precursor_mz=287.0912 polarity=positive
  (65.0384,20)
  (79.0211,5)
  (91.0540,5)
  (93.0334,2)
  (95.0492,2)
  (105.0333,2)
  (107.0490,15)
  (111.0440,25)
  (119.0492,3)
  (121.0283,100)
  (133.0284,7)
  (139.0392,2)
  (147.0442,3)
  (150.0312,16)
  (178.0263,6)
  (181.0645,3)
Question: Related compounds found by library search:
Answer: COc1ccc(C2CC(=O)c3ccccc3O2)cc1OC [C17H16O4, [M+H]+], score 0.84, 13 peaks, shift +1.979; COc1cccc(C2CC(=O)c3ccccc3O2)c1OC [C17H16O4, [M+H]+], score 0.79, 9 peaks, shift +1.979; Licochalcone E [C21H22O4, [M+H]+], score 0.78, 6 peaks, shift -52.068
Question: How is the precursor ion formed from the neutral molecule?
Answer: [M+H]+
Question: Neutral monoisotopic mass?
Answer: 286.0841
Question: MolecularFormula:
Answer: C16H14O5
Question: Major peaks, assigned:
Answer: 121.0283 C7H5O2+; 111.0440 C6H7O2+; 65.0384 C5H5+
Question: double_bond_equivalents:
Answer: 10
Question: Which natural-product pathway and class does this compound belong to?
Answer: Shikimates and Phenylpropanoids; Flavonoids; Chalcones
Question: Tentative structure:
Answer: COc1c(C=CC(=O)c2ccc(O)cc2)ccc(O)c1O
Question: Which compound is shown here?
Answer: Licochalcone B
Question: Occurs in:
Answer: Glycyrrhiza inflata, Glycyrrhiza uralensis and others
Question: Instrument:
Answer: Orbitrap ID-X
Question: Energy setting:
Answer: NCE 60
